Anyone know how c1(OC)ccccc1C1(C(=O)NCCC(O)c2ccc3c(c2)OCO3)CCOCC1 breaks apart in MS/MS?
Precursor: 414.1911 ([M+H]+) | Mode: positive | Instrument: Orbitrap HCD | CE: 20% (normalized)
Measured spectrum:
m/z=131.0491, I=15 [C9H7O+]
m/z=161.0597, I=100 [C10H9O2+]
m/z=173.0962, I=7 [C12H13O+]
m/z=191.1066, I=100 [C12H15O2+]
m/z=248.1282, I=18 [C14H18NO3+]
m/z=396.1808, I=36 [C23H26NO5+]
